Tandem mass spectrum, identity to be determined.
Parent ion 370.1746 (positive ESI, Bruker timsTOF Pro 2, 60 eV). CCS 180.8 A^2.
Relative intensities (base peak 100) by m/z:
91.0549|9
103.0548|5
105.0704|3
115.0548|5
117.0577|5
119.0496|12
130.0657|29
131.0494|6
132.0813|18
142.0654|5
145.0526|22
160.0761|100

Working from [M+H]+: M = 370.1746 - 1.0073 = 369.1673 Da.
The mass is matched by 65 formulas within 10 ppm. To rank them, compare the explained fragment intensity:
C13H20FN9O3 0.0 ppm, 100%
C18H22F3N3O2 +2.5 ppm, 100%
C16H19N9O2 +3.1 ppm, 100%
C20H23N3O4 -4.2 ppm, 100%
Fragment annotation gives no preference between C18H22F3N3O2 and C16H19N9O2; C18H22F3N3O2 is the formula (+2.5 ppm, RDBE 8).
Consistent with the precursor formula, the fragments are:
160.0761 C10H10NO+, loss of C8H13F3N2O
145.0526 C9H7NO+, loss of C9H16F3N2O
132.0813 C9H10N+, loss of C9H13F3N2O2
130.0657 C9H8N+, loss of C9H15F3N2O2
119.0496 C8H7O+, loss of C10H16F3N3O
Annotated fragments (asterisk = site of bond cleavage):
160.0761 *CN1CCc2ccccc2C1=O
145.0526 *N1CCc2ccccc2C1=O
119.0496 *Cc1ccccc1C(*)=O
Structure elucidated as O=C(CN1CCc2ccccc2C1=O)NC1CCCN(CC(F)(F)F)C1; its formula is C18H22F3N3O2.
